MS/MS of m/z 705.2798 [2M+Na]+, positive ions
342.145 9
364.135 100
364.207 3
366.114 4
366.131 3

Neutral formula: C20H23NO2S. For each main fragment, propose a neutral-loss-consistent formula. 364.135 C20H23NNaO2S+. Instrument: Bruker timsTOF Pro 2. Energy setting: 20 eV. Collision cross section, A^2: 280.7.
